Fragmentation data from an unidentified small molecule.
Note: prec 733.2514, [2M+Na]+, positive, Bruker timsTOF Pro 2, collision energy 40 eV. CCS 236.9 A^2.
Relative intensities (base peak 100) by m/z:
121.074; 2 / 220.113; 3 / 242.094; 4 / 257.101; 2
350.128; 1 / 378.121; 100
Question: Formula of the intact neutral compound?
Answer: C14H21N5O4S
Question: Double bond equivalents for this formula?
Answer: 7
Question: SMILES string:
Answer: CC(C)NS(=O)(=O)N1CCN(Cc2nc(-c3ccco3)no2)CC1
